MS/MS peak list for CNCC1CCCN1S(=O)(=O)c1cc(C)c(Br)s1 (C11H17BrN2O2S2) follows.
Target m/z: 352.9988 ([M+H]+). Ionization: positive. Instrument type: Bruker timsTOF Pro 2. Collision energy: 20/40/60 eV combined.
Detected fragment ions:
strong (>30%): 353.000 [C11H18BrN2O2S2+] 321.957 [C10H13BrNO2S2+] 238.884 [C5H4BrO2S2+]
medium (5-30%): 267.911 [C6H7BrNO2S2+] 190.916 174.922 [C5H4BrS+] 162.922 [C4H4BrS+] 130.949 98.097 [C6H12N+] 96.004 [C5H4S+] 84.081 [C5H10N+]
weak (<5%): 177.071 [C6H13N2O2S+]
